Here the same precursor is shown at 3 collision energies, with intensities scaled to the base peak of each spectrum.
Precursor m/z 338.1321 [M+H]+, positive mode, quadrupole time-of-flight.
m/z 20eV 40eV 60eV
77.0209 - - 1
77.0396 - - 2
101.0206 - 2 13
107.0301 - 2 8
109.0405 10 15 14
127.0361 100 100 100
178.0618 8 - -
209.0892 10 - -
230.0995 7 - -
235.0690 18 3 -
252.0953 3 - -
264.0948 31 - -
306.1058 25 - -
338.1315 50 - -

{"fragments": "306.1058 C15H14F2N3O2+; 264.0948 C13H12F2N3O+; 235.0690 C12H9F2N2O+; 127.0361 C7H5F2+", "formula": "C16H17F2N3O3", "smiles": "COC(=O)CCN(Cc1ccc(F)c(F)c1)C(=O)c1cc(C)n[nH]1"}
